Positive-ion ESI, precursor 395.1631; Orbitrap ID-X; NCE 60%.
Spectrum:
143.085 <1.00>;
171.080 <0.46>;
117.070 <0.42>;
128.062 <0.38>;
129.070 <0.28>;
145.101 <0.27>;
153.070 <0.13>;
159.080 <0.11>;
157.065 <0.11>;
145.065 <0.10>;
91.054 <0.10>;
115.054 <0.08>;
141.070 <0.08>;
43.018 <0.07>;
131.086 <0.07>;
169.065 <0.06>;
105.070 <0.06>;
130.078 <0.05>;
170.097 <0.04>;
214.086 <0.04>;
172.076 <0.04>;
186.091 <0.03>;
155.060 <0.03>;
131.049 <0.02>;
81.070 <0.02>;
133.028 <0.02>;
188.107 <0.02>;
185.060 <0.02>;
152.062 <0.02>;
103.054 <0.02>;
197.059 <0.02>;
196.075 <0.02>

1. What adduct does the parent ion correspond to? [M+H]+
2. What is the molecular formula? C19H26N2O5S
3. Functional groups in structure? carboxylic acid; sulfone; urea; benzene ring; piperidine
4. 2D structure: O=C(O)c1ccccc1C1CCN(C(=O)NCC2CCCCS2(=O)=O)CC1
